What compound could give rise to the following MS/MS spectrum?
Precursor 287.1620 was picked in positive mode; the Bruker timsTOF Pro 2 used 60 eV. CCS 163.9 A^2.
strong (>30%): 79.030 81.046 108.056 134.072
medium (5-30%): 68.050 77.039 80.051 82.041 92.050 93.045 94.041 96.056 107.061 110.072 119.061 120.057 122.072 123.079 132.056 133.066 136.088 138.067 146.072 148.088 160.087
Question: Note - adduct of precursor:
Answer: [M+H]+
Question: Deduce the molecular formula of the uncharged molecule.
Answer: C14H18N6O
Question: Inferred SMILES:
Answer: c1cnc(NCC2CCC(c3nc(C4CC4)n[nH]3)O2)nc1
